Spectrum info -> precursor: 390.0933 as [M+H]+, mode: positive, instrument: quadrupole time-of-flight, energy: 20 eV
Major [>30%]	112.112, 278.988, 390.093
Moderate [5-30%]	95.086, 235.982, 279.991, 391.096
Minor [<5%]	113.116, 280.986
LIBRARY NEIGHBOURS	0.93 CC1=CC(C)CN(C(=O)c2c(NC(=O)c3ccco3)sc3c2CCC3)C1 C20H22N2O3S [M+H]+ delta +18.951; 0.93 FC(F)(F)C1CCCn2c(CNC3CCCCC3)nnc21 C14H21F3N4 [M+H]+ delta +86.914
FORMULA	C17H20BrN5O
PRECURSOR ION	C17H21BrN5O+
FRAGMENTS	278.988 C10H8BrN4O+, 235.982 C9H7BrN3+, 112.112 C7H14N+, 95.086 C7H11+
SMILES	c1(Br)ccc(-c2n[nH]c(CNC(=O)N3CC(CC4CC4)C3)n2)cc1
